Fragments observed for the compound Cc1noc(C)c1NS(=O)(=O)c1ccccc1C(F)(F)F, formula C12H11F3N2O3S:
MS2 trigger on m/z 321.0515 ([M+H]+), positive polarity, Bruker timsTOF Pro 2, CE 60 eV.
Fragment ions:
intense (30-100%) at m/z 145.0264.
moderate (5-30%) at m/z 69.0445, 75.0232, 95.0294, 104.0259, 115.0009, 125.0203, 126.0284.
faint (0-5%) at m/z 76.0305, 101.0207, 114.0276, 121.0264.
Collision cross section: 161.1
